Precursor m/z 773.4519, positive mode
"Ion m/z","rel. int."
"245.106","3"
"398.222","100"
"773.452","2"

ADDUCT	[2M+Na]+
NEUTRAL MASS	375.2322
FORMULA	C21H30FN3O2
PRECURSOR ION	C42H60F2N6NaO4+
FRAGMENTS	398.222 C21H30FN3NaO2+
SMILES	CC1CCC(CNC(=O)N2CCC(C(=O)Nc3cccc(F)c3)CC2)CC1
INSTRUMENT	Bruker timsTOF Pro 2
COLLISION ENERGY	20/40/60 eV combined
CCS	270.6
